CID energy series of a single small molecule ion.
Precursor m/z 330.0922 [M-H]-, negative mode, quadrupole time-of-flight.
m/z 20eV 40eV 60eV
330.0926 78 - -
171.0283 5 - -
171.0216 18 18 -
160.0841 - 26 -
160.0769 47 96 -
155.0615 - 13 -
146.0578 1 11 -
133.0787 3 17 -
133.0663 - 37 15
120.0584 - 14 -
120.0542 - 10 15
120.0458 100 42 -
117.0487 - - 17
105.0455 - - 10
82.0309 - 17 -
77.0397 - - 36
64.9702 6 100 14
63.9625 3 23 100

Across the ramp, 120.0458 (C7H6NO-) is the base peak at the low end and 63.9625 (O2S-) at the high end.
formula	C16H17N3O3S
smiles	O=C(c1ccccc1)N1CC(S(=O)(=O)NCc2ccccn2)C1
name	1-benzoyl-N-[(pyridin-2-yl)methyl]azetidine-3-sulfonamide
